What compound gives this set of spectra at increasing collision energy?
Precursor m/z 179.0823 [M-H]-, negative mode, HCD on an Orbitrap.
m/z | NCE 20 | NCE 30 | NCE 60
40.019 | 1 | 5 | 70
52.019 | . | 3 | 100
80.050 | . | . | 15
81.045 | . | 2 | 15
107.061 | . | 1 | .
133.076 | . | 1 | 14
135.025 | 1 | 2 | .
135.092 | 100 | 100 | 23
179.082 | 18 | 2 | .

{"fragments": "135.092 C8H11N2-, 81.045 C4H5N2-", "formula": "C9H12N2O2", "smiles": "O=C(O)c1n[nH]c2c1CCCCC2"}
